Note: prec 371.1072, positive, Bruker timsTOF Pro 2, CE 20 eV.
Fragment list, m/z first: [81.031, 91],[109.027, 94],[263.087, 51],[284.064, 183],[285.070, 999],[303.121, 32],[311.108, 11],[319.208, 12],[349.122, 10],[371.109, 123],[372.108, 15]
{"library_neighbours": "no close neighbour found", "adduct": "[M+Na]+", "candidate_formulas": "C19H18F2O4 (+1.9 ppm), C9H19F3N6O3S (-3.3 ppm), C8H22Cl2N8O3 (-3.5 ppm), C12H13FN10O2 (-7.8 ppm); 91 CHNOPSFCl formulas within 10 ppm", "formula": "C19H18F2O4", "groups": "carboxylic acid; benzene ring", "smiles": "CC(C)(Oc1cc2c(cc1-c1cccc(C(F)F)c1)CCO2)C(=O)O"}
